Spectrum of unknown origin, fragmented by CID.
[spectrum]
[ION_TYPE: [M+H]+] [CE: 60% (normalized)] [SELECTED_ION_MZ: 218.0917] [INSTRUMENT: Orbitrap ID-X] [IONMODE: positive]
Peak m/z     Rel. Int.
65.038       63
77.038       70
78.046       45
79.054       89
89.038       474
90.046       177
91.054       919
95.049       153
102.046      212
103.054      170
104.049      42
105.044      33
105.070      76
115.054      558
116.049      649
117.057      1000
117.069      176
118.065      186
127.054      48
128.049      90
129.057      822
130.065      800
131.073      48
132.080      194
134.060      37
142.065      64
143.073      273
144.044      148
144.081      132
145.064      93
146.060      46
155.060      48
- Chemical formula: C11H11N3O2
- Canonical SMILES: CCc1ccccc1-n1cc(C(=O)O)nn1
